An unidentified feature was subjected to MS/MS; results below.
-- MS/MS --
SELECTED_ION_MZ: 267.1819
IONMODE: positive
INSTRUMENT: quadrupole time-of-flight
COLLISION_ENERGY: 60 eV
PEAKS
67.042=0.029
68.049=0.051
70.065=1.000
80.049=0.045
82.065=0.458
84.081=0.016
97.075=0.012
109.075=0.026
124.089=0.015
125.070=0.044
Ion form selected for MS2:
[M+H]+
Computed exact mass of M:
266.1743
Formula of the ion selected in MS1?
C13H23N4O2+
MS2 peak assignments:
125.070 C6H9N2O+; 82.065 C5H8N+; 80.049 C5H6N+; 70.065 C4H8N+; 68.049 C4H6N+
Peak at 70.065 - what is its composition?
C4H8N+
Loss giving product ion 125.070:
C7H14N2O
Which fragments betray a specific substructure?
70.065 = pyrrolinium (proline/pyrrolidine immonium)
Neutral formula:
C13H22N4O2
What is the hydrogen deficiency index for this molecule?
5
Detected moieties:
amide, tertiary amine, pyrrolidine
Output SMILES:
CCCCc1nc(CN2CCCC2C(=O)NC)no1
